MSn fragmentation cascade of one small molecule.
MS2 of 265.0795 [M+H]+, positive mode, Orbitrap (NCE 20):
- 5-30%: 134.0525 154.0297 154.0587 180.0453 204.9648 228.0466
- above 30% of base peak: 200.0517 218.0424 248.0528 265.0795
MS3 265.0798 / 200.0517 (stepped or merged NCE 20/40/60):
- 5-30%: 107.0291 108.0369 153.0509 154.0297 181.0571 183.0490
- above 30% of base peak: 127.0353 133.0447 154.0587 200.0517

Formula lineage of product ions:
C10H12F3N2O3+, minus CH4FNO gives C9H8F2NO2+
Formula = C10H11F3N2O3
Smiles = c1(F)ccc([N+](=O)[O-])cc1C(C)(N)C(F)(F)CO
